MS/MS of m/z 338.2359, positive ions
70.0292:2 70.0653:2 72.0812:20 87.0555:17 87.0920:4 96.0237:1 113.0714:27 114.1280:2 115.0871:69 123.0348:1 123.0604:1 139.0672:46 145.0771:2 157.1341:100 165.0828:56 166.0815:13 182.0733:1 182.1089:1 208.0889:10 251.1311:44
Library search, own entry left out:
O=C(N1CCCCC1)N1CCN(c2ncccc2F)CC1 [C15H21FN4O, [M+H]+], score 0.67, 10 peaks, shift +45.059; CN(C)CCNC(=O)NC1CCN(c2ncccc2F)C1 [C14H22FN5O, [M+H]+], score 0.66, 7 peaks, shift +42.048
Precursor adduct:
[M+H]+
Determine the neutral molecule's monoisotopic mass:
337.2278
Molecular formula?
C17H28FN5O
Q: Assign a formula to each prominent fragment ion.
165.0828 C9H10FN2+, 157.1341 C8H17N2O+, 115.0871 C5H11N2O+
Can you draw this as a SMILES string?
CC(C)N(CC)CCNC(=O)N1CCN(c2ncccc2F)CC1
Q: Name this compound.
N-{2-[ethyl(propan-2-yl)amino]ethyl}-4-(3-fluoropyridin-2-yl)piperazine-1-carboxamide
Instrument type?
Bruker timsTOF Pro 2
Collision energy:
40 eV
Collision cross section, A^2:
184.7
